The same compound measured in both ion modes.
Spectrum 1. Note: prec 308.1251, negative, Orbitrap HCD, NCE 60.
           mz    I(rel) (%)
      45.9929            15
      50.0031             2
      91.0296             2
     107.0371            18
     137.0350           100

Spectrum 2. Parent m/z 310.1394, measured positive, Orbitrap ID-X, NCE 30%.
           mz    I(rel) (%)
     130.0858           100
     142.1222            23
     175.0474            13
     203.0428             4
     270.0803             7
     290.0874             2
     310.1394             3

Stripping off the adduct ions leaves 309.1324 from 308.1251 as [M-H]-, 309.1321 from 310.1394 as [M+H]+.
{"formula": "C14H19N3O5", "fragments": "from the [M-H]- precursor, 137.0350 C6H5N2O2-; 107.0371 C6H5NO-; 45.9929 NO2-", "smiles": "O=C(CCN1CC(O)CC1CO)Nc1ccccc1[N+](=O)[O-]"}
